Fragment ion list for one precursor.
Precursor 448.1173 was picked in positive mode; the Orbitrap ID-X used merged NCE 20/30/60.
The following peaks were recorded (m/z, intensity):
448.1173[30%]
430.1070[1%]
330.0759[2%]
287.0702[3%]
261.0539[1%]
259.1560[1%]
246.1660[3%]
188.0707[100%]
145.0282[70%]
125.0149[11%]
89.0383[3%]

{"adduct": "[M+H]+", "neutral_mass": "447.1098", "precursor_ion": "C23H19ClN5O3+", "fragments": "188.0707 C11H10NO2+; 145.0282 C9H5O2+; 125.0149 C7H6Cl+; 89.0383 C7H5+", "diagnostic_ions": "125.0149 = chlorobenzyl", "formula": "C23H18ClN5O3", "rdbe": "17", "groups": "amide; benzene ring; furan; pyrazole; pyrimidine; aryl chloride", "smiles": "O=C(NCCn1ncc2c(=O)n(Cc3cccc(Cl)c3)cnc21)c1cc2ccccc2o1"}
